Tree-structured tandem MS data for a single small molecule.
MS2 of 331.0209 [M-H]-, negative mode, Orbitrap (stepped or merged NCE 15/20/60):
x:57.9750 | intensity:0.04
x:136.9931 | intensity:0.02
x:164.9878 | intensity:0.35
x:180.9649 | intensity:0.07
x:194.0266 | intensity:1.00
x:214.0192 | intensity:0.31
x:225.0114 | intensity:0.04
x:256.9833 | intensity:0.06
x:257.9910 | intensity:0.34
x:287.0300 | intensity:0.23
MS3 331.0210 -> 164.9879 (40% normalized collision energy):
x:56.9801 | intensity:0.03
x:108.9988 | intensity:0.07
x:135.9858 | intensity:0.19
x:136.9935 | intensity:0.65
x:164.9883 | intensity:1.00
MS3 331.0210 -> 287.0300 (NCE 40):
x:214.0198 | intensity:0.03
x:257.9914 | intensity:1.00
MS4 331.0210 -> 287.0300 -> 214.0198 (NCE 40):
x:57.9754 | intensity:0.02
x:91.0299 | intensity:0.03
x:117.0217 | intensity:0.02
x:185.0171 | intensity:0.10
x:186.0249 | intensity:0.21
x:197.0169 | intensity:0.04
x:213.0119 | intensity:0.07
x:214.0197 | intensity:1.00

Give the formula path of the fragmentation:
C15H11N2O3S2- -(CO2)-> C14H11N2OS2-
Predicted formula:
C15H12N2O3S2
Identify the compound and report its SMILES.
CCOc1ccc2nc(Sc3ncccc3C(=O)O)sc2c1
